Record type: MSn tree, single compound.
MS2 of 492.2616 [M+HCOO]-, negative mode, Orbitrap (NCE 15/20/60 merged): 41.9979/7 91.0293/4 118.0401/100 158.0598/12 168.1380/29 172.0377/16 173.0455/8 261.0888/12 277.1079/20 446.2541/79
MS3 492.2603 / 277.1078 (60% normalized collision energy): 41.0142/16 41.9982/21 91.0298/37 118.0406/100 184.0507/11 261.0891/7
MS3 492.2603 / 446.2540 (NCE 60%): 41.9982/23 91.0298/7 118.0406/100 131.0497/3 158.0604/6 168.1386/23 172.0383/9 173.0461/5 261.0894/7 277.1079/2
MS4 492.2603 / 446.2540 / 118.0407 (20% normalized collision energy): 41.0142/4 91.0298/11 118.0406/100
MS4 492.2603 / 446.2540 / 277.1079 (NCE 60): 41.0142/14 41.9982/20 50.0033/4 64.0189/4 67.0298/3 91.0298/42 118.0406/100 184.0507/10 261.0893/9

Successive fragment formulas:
C27H34N5O4-, minus C11H21NO3 gives C16H13N4O-
C27H34N5O4-, minus CH2O2 gives C26H32N5O2-, minus C20H28N2O2 gives C6H4N3-
C27H34N5O4-, minus CH2O2 gives C26H32N5O2-, minus C10H19NO gives C16H13N4O-
formula	C26H33N5O2
smiles	CC(C)C1CCC(C(=O)NC(Cc2ccccc2)C(=O)NCc2nnc3ccccn23)CC1
